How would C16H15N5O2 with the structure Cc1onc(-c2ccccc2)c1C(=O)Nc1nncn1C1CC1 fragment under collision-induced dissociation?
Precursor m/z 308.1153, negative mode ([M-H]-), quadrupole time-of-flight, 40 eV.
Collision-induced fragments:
77.040(0.03) <C6H5->
82.031(0.79) <C4H4NO->
83.036(0.43) <C2H3N4->
103.055(0.31)
109.017(0.32) <C3HN4O->
115.043(0.59) <C8H5N->
116.051(1.00) <C8H6N->
137.035(0.03)
149.047(0.07) <C6H5N4O->
149.057(0.04)
158.061(0.79) <C10H8NO->
178.062(0.06)
183.054(0.07)
184.042(0.04) <C11H6NO2->
226.063(0.60)
Collision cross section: 172.8
